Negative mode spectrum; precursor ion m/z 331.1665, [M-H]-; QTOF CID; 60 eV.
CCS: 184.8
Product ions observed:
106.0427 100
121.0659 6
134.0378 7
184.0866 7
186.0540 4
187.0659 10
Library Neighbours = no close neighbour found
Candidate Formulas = C18H24N2O4 (+0.5 ppm), C11H21F5N6 (-3.0 ppm), C15H28N2O4S (-9.6 ppm); 35 CHNOPSFCl formulas within 10 ppm
Formula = C18H24N2O4
Smiles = O1CCCC1C1NC(=O)CCC1NC(=O)c1cccc(OC)c1C
